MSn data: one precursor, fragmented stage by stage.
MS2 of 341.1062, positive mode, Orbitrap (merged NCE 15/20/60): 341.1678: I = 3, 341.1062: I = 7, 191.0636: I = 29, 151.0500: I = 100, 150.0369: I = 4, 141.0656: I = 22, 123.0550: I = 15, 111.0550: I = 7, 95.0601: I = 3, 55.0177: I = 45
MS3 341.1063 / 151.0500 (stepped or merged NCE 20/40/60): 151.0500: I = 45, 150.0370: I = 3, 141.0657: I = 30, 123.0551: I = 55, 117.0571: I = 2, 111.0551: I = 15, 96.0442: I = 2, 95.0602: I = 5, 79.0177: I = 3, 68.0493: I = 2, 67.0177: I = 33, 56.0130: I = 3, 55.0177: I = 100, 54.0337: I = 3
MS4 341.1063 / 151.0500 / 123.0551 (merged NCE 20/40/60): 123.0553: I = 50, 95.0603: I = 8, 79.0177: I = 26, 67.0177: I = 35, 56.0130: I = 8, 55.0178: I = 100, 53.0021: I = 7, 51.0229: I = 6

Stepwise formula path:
C17H17N4O2S+, minus C10H10N2S gives C7H7N2O2+, minus CO gives C6H7N2O+
adduct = [M+H]+
formula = C17H16N4O2S
smiles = Cc1cc(=O)n(CC(=O)Nc2ccccc2-c2csc(C)n2)cn1
